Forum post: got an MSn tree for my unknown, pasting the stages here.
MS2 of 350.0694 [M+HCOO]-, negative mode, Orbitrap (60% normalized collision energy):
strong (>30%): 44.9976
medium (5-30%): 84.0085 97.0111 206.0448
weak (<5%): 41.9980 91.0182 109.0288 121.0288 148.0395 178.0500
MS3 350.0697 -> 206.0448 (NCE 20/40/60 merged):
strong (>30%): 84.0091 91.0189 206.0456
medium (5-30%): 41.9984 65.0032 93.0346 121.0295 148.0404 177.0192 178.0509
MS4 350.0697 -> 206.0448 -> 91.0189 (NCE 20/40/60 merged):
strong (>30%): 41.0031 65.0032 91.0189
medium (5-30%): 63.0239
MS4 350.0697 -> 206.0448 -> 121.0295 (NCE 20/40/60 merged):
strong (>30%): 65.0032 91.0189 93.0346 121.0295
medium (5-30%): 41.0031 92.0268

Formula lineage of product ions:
C16H16NO6S- -(C6H8O2S)-> C10H8NO4- -(C4H5NO3)-> C6H3O-
C16H16NO6S- -(C6H8O2S)-> C10H8NO4- -(C3H3NO2)-> C7H5O2-
formula	C15H15NO4S
smiles	Cc1ccsc1C(O)CNC(=O)c1ccc2c(c1)OCO2
